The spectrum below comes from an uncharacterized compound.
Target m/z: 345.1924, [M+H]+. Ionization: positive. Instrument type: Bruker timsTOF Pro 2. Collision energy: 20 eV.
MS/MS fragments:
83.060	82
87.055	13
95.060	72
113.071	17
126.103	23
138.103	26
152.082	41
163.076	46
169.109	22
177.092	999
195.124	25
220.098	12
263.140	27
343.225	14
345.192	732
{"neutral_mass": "344.1848", "precursor_ion": "C18H25N4O3+", "fragments": "177.092 C11H13O2+; 163.076 C10H11O2+; 152.082 C7H10N3O+; 95.060 C5H7N2+; 83.060 C4H7N2+", "formula": "C18H24N4O3", "rdbe": "9", "groups": "urea, benzene ring, pyrazole", "smiles": "CC(NC(=O)N(C)Cc1cnn(C)c1)c1ccc2c(c1)OCCCO2", "name": "1-[1-(3,4-dihydro-2H-1,5-benzodioxepin-7-yl)ethyl]-3-methyl-3-[(1-methyl-1H-pyrazol-4-yl)methyl]urea"}
